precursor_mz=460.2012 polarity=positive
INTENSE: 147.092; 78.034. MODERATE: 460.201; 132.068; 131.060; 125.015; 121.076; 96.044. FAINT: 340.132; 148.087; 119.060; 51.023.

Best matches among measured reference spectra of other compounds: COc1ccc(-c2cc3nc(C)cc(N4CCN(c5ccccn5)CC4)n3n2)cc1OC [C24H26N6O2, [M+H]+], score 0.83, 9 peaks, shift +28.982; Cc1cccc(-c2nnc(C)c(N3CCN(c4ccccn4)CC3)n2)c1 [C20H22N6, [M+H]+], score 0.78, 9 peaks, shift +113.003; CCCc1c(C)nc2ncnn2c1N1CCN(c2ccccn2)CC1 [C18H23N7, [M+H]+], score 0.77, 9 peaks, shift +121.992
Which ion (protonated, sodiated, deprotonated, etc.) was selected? [M+H]+
Formulas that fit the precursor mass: C25H26ClN7 (+0.2 ppm), C30H25N3O2 (-1.6 ppm), C23H22FN9O (+1.7 ppm), C19H35F2NO5S2 (+3.2 ppm), C16H31ClF5N3O4 (+3.5 ppm); 92 CHNOPSFCl formulas within 5 ppm
What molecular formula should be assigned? C25H26ClN7
Identify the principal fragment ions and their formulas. 147.092 C9H11N2+, 131.060 C8H7N2+, 78.034 C5H4N+
Based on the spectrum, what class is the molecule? Piperazines
Predicted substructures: benzene ring; pyridine; piperazine; pyrimidine; aryl chloride
Which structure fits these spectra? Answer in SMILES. Clc1ccc(Cc2nc3nc4c(c(N5CCN(c6ccccn6)CC5)n3n2)CCCC4)cc1
Structure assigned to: 1-{2-[(4-CHLOROPHENYL)METHYL]-5H,6H,7H,8H-[1,2,4]TRIAZOLO[3,2-B]QUINAZOLIN-9-YL}-4-(PYRIDIN-2-YL)PIPERAZINE
Instrument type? Orbitrap ID-X, MSn scans merged into one pseudo-MS2
Energy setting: merged NCE 20/40/45/60
